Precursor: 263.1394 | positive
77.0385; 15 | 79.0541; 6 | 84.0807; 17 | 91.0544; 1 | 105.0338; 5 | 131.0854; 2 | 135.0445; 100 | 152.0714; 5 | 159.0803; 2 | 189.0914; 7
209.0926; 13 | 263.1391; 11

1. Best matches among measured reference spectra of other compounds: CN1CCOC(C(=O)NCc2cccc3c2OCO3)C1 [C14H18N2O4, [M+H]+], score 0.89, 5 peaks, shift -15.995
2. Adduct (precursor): [M+H]+
3. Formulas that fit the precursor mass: C7H18N8OS (-1.2 ppm), C14H18N2O3 (+1.5 ppm), C11H19FN2O4 (-2.9 ppm); 13 CHNOPSFCl formulas within 10 ppm
4. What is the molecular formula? C14H18N2O3
5. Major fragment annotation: 135.0445 C8H7O2+; 84.0807 C5H10N+; 77.0385 C6H5+
6. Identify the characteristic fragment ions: 77.0385 = phenyl
7. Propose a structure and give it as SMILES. O=C(CNCC1CC1)NCc1cccc2c1OCO2
8. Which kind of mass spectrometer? Bruker timsTOF Pro 2
9. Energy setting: stepped 20/40/60 eV
10. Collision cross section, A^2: 168.0
